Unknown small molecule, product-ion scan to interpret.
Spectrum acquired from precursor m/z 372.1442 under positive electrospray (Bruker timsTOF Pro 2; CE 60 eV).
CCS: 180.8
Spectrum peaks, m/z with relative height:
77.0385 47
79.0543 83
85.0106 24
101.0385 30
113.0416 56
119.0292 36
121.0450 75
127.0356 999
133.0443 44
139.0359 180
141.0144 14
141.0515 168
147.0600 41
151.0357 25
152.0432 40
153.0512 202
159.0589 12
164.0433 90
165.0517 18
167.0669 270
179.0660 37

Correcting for [M+H]+, the parent compound comes out at 372.1442 - 1.0073 = 371.1369 Da.
Accurate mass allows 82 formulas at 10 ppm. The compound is C18H23F2NO3S (+0.7 ppm, 7 rings plus double bonds).
Observed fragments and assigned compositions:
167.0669 C10H9F2+, loss of C8H15NO3S
153.0512 C9H7F2+, loss of C9H17NO3S
141.0515 C8H7F2+, loss of C10H17NO3S
139.0359 C8H5F2+, loss of C10H19NO3S
127.0356 C7H5F2+, loss of C11H19NO3S
This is 4-(2,4-difluorophenyl)-N-[(4-hydroxythian-4-yl)methyl]oxane-4-carboxamide (C18H23F2NO3S): O=C(NCC1(O)CCSCC1)C1(c2ccc(F)cc2F)CCOCC1
